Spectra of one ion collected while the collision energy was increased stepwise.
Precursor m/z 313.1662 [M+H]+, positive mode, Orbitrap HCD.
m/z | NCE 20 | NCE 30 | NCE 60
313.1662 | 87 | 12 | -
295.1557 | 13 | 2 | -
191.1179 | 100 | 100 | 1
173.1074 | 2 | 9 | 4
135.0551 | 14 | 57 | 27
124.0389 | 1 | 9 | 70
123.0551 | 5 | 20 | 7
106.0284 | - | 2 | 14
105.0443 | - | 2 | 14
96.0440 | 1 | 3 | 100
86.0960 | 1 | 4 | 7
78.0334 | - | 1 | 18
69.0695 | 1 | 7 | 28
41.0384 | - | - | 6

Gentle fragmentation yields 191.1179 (C11H15N2O+) as the main ion, while stronger fragmentation makes 96.0440 (C5H6NO+) the main ion.
For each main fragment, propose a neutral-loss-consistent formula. 295.1557 C17H19N4O+, 191.1179 C11H15N2O+, 135.0551 C7H7N2O+, 123.0551 C6H7N2O+, 106.0284 C6H4NO+, 105.0443 C6H5N2+, 96.0440 C5H6NO+, 78.0334 C5H4N+. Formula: C17H20N4O2. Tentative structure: O=C(NCCCCCNC(=O)c1ccccn1)c1ccccn1.
